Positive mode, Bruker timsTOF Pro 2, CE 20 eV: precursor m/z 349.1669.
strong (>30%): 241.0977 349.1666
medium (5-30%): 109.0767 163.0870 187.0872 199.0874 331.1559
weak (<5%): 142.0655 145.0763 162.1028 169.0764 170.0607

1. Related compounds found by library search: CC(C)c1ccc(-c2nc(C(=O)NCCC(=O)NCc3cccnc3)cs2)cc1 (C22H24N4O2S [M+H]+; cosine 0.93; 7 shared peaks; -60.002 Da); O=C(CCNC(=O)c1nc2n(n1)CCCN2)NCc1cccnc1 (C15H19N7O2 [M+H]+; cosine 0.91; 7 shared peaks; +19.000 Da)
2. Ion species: [M+H]+
3. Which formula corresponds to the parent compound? C20H20N4O2
4. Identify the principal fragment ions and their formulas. 331.1559 C20H19N4O+, 241.0977 C14H13N2O2+, 199.0874 C12H11N2O+, 187.0872 C11H11N2O+, 163.0870 C9H11N2O+, 109.0767 C6H9N2+
5. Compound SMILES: O=C(NCCC(=O)NCc1ccccn1)c1cc(C)c2ccccc2n1
